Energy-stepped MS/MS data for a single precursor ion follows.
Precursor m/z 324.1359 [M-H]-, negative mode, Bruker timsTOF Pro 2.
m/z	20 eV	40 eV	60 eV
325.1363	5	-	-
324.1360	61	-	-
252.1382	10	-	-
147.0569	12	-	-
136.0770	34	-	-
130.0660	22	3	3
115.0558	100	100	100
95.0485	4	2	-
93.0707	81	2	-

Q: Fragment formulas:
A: 252.1382 C17H18NO-, 147.0569 C8H7N2O-, 136.0770 C8H10NO-, 130.0660 C9H8N-, 115.0558 C9H7-, 93.0707 C7H9-
Q: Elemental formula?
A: C18H19N3O3
Q: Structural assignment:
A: O=C(CCC1(CCC#C)N=N1)NC1CC(C(=O)O)c2ccccc21
